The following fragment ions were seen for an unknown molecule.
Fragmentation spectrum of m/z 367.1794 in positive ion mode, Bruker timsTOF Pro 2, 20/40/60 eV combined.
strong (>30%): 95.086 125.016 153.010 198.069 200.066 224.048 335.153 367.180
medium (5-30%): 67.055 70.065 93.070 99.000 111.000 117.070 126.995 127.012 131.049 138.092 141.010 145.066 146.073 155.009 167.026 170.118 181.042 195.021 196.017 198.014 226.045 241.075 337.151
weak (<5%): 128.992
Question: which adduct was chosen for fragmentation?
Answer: [M+H]+
Question: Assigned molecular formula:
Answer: C19H27ClN2O3
Question: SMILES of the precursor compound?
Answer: COCCC1(CNC(=O)N2CCC(Oc3ccccc3Cl)C2)CCC1
